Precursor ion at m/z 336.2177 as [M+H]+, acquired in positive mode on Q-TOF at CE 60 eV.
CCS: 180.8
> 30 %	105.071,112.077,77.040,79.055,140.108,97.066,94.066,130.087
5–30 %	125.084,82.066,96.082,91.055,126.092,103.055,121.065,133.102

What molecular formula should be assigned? C19H29NO4. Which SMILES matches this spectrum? c1(C)ccc(C)c(OCC(O)CN2CCOC3(CCOCC3)C2)c1.
